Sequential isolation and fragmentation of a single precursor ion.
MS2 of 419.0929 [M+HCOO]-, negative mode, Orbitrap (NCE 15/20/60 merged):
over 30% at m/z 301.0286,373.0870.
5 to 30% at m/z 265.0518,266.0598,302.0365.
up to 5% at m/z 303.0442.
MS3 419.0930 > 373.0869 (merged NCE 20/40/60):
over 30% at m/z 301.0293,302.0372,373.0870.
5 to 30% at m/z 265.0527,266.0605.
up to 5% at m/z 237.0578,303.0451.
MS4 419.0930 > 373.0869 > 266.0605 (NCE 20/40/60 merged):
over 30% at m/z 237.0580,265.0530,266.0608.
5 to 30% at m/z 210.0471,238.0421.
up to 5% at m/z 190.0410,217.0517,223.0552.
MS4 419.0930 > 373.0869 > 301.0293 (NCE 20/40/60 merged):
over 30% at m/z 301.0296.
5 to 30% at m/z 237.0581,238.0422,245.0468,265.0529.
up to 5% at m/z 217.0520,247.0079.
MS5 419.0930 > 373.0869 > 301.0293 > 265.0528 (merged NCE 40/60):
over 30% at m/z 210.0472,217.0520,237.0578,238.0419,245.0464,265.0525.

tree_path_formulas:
C19H17ClFN4O4- -(CH2O2)-> C18H15ClFN4O2- -(C4H8ClO)-> C14H7FN4O-
C19H17ClFN4O4- -(CH2O2)-> C18H15ClFN4O2- -(C4H8O)-> C14H7ClFN4O- -(ClH)-> C14H6FN4O-
Question: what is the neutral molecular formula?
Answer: C18H16ClFN4O2
Question: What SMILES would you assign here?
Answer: Nc1cc2c(Nc3ccc(F)c(Cl)c3)ncnc2cc1OC1CCOC1
